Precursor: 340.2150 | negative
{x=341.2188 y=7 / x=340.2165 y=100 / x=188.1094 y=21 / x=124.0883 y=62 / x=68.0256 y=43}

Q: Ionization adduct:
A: [M-H]-
Q: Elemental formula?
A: C19H27N5O
Q: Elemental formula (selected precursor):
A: C19H26N5O-
Q: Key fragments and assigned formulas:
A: 188.1094 C12H14NO-; 124.0883 C6H10N3-; 68.0256 C2H2N3-
Q: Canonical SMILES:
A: CC(C)c1ccc(C(C)NC(=O)N2CCC(n3cncn3)CC2)cc1
Q: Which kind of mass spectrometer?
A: Bruker timsTOF Pro 2
Q: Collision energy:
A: stepped 20/40/60 eV
Q: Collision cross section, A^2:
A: 192.1
